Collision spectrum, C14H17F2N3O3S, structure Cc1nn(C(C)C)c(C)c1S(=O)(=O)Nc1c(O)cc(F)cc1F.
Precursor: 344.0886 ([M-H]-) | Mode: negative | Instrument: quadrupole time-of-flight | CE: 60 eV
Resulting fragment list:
BIG PEAKS [over 30%]	95.0620 137.1083
MID-SIZE PEAKS [5 to 30%]	94.0540
SMALL PEAKS [up to 5%]	121.0769
Ion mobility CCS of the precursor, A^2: 169.2
